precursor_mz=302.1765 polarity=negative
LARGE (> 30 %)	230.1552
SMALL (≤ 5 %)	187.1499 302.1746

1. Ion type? [M-H]-
2. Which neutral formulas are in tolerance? C18H25NO3 (+1.1 ppm), C12H26N5O2P (+4.5 ppm), C13H25F4NO2 (+5.4 ppm); 12 CHNOPSFCl formulas within 10 ppm
3. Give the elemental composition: C18H25NO3
4. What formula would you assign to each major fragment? 230.1552 C15H20NO-
5. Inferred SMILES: CC1(C)CCC(C)(C)c2cc(C(=O)NCCC(=O)O)ccc21
6. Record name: 3-[(5,5,8,8-tetramethyl-5,6,7,8-tetrahydronaphthalen-2-yl)formamido]propanoic acid
7. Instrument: Bruker timsTOF Pro 2
8. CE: 40 eV
9. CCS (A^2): 184.7
